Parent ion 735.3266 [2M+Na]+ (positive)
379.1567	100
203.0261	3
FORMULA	C19H24N4OS
RDBE	10
SMILES	Cc1cccc(N2CCN(C(=O)NC(c3nccs3)C3CC3)CC2)c1
INSTRUMENT	Bruker timsTOF Pro 2
COLLISION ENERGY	stepped 20/40/60 eV
CCS	280.6
